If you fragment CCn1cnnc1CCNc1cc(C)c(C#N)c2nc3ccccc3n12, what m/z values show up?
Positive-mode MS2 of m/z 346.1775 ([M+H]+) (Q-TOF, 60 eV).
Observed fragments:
strong (>30%): 235.098 [C14H11N4+] 195.079 [C12H9N3+]
medium (5-30%): 234.091 [C14H10N4+] 233.082 [C14H9N4+] 208.087 [C13H10N3+] 207.080 [C13H9N3+] 206.072 [C13H8N3+] 194.072 [C12H8N3+]
CCS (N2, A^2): 186.6
